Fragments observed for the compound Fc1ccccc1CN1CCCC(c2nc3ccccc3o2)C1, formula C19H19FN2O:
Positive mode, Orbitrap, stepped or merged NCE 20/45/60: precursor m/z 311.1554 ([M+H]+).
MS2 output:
                MZ relative abundance
          109.0445               1.00
          136.0869               0.03
          146.0597               0.06
          151.1104               0.04
          152.0867               0.11
          174.0911               0.05
          311.1551               0.84
